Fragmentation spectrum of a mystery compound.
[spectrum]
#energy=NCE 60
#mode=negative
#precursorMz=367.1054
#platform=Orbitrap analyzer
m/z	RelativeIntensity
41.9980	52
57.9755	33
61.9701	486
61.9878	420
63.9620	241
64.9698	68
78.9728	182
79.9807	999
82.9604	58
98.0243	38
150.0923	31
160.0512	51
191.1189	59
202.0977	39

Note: [M-H]- assumed; M = 367.1054 + 1.0073 = 368.1127 Da.
formula_candidates=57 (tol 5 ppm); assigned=C13H19F3N4O3S; error=-0.9 ppm; rdbe=5
Given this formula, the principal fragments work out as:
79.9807 H2NO2S-, loss of C13H16F3N3O
78.9728 HNO2S-, loss of C13H17F3N3O
64.9698 HO2S-, loss of C13H17F3N4O
63.9620 O2S-, loss of C13H18F3N4O
61.9701 NOS-, loss of C13H18F3N3O2
Parts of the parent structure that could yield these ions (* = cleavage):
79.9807 *S(N)(=O)=O
78.9728 *S(N)(=O)=O
Spectrum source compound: Cc1nn(CC(F)(F)F)cc1C(=O)N1CCCC(CS(N)(=O)=O)C1, C13H19F3N4O3S.
